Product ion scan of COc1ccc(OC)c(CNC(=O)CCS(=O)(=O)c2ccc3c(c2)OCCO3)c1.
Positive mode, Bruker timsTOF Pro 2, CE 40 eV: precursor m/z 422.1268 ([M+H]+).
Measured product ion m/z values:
s, > 30 %: 121.0652 [C8H9O+], 151.0761 [C9H11O2+] | m, 5–30 %: 91.0545 [C7H7+], 123.0810 [C8H11O+], 183.0119 [C8H7O3S+] | w, ≤ 5 %: 77.0386 [C6H5+]
